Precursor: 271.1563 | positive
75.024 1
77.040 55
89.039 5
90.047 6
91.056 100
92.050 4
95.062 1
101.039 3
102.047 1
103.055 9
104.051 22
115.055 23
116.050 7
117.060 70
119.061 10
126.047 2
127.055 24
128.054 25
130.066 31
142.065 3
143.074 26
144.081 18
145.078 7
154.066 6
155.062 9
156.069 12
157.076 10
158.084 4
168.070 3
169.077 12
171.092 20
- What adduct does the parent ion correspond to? [M+H]+
- Uncharged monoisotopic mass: 270.1481
- MolecularFormula: C15H18N4O
- What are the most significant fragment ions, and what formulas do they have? 171.092 C11H11N2+; 169.077 C11H9N2+; 77.040 C6H5+
- What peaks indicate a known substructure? 77.040 = phenyl
- Substructures: urea; benzene ring; pyrazole
- Please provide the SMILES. C=CCNC(=O)NCCc1ccn(-c2ccccc2)n1
- Give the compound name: 1-[2-(1-phenyl-1H-pyrazol-3-yl)ethyl]-3-(prop-2-en-1-yl)urea
- MS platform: Bruker timsTOF Pro 2
- Energy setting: 60 eV
